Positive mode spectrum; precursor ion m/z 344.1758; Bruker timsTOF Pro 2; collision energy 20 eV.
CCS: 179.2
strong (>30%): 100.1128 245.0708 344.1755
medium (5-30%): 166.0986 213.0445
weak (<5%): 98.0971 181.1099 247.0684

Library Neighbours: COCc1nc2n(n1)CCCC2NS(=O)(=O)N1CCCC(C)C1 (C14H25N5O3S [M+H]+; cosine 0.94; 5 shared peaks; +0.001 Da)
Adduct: [M+H]+
Neutral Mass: 343.1678
Candidate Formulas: C11H26FN5O4S (-1.3 ppm), C14H25N5O3S (+2.1 ppm), C12H22FN9S (-5.2 ppm); 45 CHNOPSFCl formulas within 10 ppm
Formula: C14H25N5O3S
Smiles: C1CCCN(S(=O)(=O)NC2CCCn3nc(COC)nc32)CC1
